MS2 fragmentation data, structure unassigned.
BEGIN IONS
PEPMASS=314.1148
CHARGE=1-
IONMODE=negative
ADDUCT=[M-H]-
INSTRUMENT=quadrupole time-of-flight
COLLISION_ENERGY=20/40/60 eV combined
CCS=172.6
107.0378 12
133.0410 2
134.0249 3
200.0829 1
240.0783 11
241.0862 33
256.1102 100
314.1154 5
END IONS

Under [M-H]-, neutral M equals 314.1148 + 1.0073 = 315.1221 Da.
Elemental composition C16H17N3O4 (+0.5 ppm, RDBE 10), picked from 44 formulas within 10 ppm.
Proposed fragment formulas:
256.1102 C14H14N3O2-, loss of C2H2O2
240.0783 C13H10N3O2-, loss of C3H6O2
107.0378 C6H5NO-, loss of C10H11N2O3
Fragment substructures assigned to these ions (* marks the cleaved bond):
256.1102 *Oc1ccc(N(C)C(=O)c2cnn(C3CC3)c2)cc1
240.0783 *Oc1ccc(N(*)C(=O)c2cnn(C3CC3)c2)cc1
Formula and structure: C16H17N3O4; CN(C(=O)c1cnn(C2CC2)c1)c1ccc(OCC(=O)O)cc1
